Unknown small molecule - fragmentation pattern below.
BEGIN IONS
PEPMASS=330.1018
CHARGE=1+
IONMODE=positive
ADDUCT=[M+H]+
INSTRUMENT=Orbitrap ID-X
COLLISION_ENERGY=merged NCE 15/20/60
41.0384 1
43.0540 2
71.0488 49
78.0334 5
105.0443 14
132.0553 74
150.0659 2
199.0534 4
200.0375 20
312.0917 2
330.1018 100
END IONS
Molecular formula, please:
C15H15N5O2S
Elucidated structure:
O=C(NCc1nc2ncccc2[nH]1)c1csc(C2CCCO2)n1
